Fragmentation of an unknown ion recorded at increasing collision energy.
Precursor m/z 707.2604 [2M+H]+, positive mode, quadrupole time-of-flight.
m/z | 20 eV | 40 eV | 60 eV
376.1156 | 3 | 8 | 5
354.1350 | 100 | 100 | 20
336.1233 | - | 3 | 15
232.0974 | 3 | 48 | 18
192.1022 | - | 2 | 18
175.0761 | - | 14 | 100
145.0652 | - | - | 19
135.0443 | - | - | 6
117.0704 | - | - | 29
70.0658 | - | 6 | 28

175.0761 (C11H11O2+) becomes the base peak at high energy, while 354.1350 (C20H20NO5+) holds that role at low energy.
{"fragments": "354.1350 C20H20NO5+, 336.1233 C20H18NO4+, 232.0974 C13H14NO3+, 192.1022 C11H14NO2+, 175.0761 C11H11O2+, 145.0652 C10H9O+, 117.0704 C9H9+, 70.0658 C4H8N+", "formula": "C20H19NO5", "smiles": "O=C(O)c1cccc(CC(=O)N2CCCC2c2ccc3c(c2)OCO3)c1"}
